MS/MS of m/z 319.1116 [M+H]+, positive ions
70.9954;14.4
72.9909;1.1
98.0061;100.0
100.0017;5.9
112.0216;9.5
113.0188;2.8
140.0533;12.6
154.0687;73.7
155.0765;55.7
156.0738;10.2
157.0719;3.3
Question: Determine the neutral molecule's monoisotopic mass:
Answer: 318.1038
Question: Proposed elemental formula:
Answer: C16H18N2O3S
Question: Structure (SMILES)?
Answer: C(C)(C)(C)c1nc(COc2cccc3c2NC(=O)CO3)cs1
Question: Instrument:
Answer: Bruker timsTOF Pro 2
Question: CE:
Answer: 40 eV
Question: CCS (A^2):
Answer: 169.9
